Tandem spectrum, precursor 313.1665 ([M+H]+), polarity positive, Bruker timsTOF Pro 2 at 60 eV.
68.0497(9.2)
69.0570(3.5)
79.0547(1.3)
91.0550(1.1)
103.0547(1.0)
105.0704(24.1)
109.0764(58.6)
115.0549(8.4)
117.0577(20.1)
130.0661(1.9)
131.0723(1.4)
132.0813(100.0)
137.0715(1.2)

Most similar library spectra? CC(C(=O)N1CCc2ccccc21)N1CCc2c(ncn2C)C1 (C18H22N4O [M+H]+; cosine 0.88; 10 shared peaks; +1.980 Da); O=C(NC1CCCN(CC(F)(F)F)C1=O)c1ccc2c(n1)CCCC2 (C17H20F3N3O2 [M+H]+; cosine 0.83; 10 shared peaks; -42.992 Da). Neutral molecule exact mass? 312.1586. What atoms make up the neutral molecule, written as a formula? C17H20N4O2. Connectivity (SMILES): Cc1n[nH]c(C)c1CC(=O)N1CCc2ccccc2C1C(N)=O.
